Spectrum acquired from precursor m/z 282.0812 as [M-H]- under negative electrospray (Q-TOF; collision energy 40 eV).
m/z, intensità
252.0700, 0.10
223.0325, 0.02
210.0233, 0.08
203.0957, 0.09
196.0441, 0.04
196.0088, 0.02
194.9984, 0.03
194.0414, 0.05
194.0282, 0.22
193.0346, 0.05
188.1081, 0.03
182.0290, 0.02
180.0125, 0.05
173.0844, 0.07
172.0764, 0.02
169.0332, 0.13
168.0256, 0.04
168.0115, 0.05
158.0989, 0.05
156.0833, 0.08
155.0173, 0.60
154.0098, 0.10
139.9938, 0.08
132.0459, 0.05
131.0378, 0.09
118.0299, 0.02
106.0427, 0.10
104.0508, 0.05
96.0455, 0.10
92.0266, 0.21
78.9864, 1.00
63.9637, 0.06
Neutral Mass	283.0878
Formula	C13H17NO4S
Rdbe	6
Groups	amide, benzene ring
Name	N-[(3-methanesulfonylphenyl)methyl]-3-methyloxetane-3-carboxamide
Smiles	CC1(C(=O)NCc2cccc(S(C)(=O)=O)c2)COC1
